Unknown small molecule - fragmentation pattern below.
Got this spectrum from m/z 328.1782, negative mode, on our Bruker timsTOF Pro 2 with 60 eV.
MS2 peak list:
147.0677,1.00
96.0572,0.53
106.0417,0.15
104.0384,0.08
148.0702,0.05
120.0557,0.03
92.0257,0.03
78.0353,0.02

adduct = [M-H]-
neutral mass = 329.1852
precursor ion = C17H22N5O2-
fragments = 147.0677 C7H7N4-; 104.0384 C6H4N2-
formula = C17H23N5O2
rdbe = 9
smiles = Cc1cc2nccc(NC(=O)NC3(C4CCCCO4)CCC3)n2n1
